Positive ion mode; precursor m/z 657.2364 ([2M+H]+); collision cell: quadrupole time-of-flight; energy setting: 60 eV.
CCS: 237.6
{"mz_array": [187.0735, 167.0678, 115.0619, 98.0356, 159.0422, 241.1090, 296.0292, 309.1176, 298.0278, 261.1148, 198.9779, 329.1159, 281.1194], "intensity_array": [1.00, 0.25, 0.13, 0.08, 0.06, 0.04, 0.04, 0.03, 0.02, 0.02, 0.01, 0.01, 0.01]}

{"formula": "C14H15F3N4O2", "precursor_ion": "C28H31F6N8O4+", "fragments": "115.0619 C3H7N4O+", "smiles": "CC(C)(C(=O)NCc1n[nH]c(=O)[nH]1)c1cccc(C(F)(F)F)c1"}
